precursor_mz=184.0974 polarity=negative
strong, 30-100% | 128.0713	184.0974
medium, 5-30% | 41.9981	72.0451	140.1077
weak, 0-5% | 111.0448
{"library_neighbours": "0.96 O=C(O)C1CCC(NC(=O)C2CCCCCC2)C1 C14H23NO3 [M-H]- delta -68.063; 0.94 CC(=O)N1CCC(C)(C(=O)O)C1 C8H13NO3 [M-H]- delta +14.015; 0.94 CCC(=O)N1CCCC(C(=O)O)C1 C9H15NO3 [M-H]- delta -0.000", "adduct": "[M-H]-", "neutral_mass": "185.1052", "formula": "C9H15NO3", "neutral_losses": "CO2 (carbon dioxide) to 140.1077", "groups": "carboxylic acid; amide", "smiles": "CCC(=O)NC1CCC(C(=O)O)C1", "instrument": "Orbitrap ID-X", "collision_energy": "stepped or merged NCE 20/30/60"}
